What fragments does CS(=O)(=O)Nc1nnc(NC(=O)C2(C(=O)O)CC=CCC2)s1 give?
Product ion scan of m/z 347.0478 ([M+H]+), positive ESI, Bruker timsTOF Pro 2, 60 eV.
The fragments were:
73.9940 28
77.0397 14 C6H5+
79.0548 23 C6H7+
83.0118 6 C4H3O2+
84.0202 4
85.9710 5
98.9895 11
99.9966 13 C2H2N3S+
116.0156 12
141.9951 71
143.0026 100 C3H3N4OS+
220.9804 6 C4H5N4O3S2+
